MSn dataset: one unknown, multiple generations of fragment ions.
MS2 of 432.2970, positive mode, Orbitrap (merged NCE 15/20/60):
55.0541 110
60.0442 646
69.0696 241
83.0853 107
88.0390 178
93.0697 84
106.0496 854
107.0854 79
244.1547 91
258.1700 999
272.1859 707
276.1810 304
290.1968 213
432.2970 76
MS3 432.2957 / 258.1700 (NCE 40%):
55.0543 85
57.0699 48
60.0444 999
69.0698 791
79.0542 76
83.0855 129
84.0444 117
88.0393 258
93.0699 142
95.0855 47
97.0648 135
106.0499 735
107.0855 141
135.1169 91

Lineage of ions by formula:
C22H42NO7+, minus C9H18O3 gives C13H24NO4+
adduct: [M+H]+
formula: C22H41NO7
class: Amino acids, peptides, and analogues
smiles: CCC(C)CCC(O)CC(=O)OC(CCCCC(C)C)CC(=O)NC(CO)C(=O)O
